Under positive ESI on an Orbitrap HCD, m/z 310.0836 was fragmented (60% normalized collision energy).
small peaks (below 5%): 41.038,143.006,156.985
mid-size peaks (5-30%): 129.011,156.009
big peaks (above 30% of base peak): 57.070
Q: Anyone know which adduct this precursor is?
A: [M+H]+
Q: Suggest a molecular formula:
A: C11H14F3N3O2S
Q: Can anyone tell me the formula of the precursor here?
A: C11H15F3N3O2S+
Q: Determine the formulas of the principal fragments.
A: 129.011 C4H5N2OS+; 57.070 C4H9+; 41.038 C3H5+
Q: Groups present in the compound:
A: amide; lactam; thioether; trifluoromethyl
Q: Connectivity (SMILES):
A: CC(C)(C)C(=O)NC1(C(F)(F)F)N=C2SCCN2C1=O
Q: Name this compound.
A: 2,2-dimethyl-N-[5-oxo-6-(trifluoromethyl)-2,3,5,6-tetrahydroimidazo[2,1-b][1,3]thiazol-6-yl]propanamide
